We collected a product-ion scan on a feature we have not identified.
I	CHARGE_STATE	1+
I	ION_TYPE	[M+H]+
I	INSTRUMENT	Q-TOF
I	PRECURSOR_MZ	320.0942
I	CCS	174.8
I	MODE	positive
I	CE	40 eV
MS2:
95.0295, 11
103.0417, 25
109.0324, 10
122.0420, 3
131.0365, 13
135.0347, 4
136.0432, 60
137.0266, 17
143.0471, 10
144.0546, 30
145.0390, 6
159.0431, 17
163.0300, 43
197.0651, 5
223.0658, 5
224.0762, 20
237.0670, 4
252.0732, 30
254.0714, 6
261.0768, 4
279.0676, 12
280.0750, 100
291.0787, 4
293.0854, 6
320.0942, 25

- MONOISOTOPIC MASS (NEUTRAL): 319.0869
- formula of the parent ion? C17H11FN5O+
- Assign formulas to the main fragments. 293.0854 C16H10FN4O+; 280.0750 C15H9FN4O+; 279.0676 C15H8FN4O+; 261.0768 C15H9N4O+; 95.0295 C6H4F+
- What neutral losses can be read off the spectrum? CHN (hydrogen cyanide) to 293.0854
- What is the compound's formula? C17H10FN5O
- Rings/DBs: 15
- Compound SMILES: N#CCn1c(=O)n2nc(-c3cccc(F)c3)nc2c2ccccc21
